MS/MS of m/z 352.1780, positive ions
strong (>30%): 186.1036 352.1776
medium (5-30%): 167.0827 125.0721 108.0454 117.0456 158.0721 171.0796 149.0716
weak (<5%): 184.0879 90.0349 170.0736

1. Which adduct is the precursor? [M+H]+
2. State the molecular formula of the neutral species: C19H21N5O2
3. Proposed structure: CC(=O)NCc1cc(OC2CCN(c3ccc(C#N)c(C)n3)C2)ccn1
4. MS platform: Bruker timsTOF Pro 2
5. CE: stepped 20/40/60 eV
